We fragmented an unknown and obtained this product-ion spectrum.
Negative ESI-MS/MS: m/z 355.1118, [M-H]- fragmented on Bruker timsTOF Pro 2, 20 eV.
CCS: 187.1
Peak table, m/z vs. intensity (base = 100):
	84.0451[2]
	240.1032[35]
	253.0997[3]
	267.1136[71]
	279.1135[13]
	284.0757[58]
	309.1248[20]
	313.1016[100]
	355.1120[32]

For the [M-H]- case the neutral comes to 355.1118 + 1.0073 = 356.1191 Da.
For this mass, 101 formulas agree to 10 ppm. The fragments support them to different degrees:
C9H18F2N8O3S 0.0 ppm, 100%
C11H21F5N2O3S -0.6 ppm, 100%
C11H24N4O5S2 +0.7 ppm, 100%
C19H20N2O3S -1.1 ppm, 100%
C12H20N8OS2 -3.0 ppm, 100%
While C19H20N2O3S and C11H24N4O5S2 explain an equal share of the peaks, the assignment goes to C19H20N2O3S (-1.1 ppm, RDBE 11).
Formulas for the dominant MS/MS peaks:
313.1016 C17H17N2O2S-, loss of ketene (C2H2O)
309.1248 C18H17N2O3-, loss of CH2S
284.0757 C16H14NO2S-, loss of C3H5NO
267.1136 C16H15N2O2-, loss of C3H4OS
240.1032 C15H14NO2-, loss of C4H5NOS
Identity: (4R)-3-acetyl-N-[(3-phenoxyphenyl)methyl]-1,3-thiazolidine-4-carboxamide, C19H20N2O3S, structure CC(=O)N1CSCC1C(=O)NCc1cccc(Oc2ccccc2)c1.
